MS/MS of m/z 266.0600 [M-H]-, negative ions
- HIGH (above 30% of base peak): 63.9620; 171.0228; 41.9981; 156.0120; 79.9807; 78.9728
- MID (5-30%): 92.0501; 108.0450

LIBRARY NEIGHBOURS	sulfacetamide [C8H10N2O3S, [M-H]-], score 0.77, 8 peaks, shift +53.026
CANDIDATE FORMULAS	C9H15FNO5P (+0.3 ppm), C12H6FN7 (+1.5 ppm), C11H13N3O3S (-1.8 ppm), C6H13F4N3O2S (+3.1 ppm), C11H10F5NO (-3.7 ppm); 15 CHNOPSFCl formulas within 5 ppm
FORMULA	C11H13N3O3S
PRECURSOR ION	C11H12N3O3S-
RDBE	7
SMILES	Cc1noc(NS(=O)(=O)c2ccc(N)cc2)c1C
NAME	sulfisoxazole
INSTRUMENT	Orbitrap ID-X
COLLISION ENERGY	NCE 60%
